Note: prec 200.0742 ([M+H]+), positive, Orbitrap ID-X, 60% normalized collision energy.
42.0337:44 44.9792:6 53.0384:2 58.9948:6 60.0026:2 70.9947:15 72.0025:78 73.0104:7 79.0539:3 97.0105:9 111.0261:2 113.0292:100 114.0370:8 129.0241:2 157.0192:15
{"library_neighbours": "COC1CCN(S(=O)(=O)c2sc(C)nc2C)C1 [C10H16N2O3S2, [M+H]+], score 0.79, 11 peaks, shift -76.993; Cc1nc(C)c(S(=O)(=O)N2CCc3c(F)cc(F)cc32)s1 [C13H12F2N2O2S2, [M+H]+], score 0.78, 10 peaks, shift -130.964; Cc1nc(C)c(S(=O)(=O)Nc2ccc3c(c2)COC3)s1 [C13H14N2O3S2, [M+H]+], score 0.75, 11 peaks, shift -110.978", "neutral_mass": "199.0667", "formula": "C9H13NO2S", "name": "2-methyl-4-(2-methylpropyl)-1,3-thiazole-5-carboxylic acid", "smiles": "Cc1nc(CC(C)C)c(C(=O)O)s1"}
